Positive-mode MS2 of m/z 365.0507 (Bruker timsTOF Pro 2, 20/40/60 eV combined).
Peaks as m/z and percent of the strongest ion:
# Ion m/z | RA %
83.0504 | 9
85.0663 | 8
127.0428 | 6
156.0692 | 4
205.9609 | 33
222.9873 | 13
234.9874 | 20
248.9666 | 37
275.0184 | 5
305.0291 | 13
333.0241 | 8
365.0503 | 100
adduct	[M+H]+
formula	C16H17BrN2O3
smiles	COC(C(=O)Nc1nccc2cc(Br)ccc12)C1CCOC1
